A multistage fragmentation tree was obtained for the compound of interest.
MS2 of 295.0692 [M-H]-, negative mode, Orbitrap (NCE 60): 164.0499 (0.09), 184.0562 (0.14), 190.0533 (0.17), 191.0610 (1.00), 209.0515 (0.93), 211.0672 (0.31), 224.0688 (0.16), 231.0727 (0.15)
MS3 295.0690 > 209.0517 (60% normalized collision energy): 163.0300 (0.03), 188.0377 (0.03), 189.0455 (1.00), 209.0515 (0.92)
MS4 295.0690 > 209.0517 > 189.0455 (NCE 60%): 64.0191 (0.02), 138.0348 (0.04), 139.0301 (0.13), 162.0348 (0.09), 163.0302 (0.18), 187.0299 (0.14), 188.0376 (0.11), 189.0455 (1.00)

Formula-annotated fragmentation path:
C14H10F3N2O2- -(CH4F2O2)-> C13H6FN2- -(FH)-> C13H5N2-
formula: C14H11F3N2O2
class: Trifluoromethylbenzenes
name: Flunixin
smiles: Cc1c(Nc2ncccc2C(=O)O)cccc1C(F)(F)F
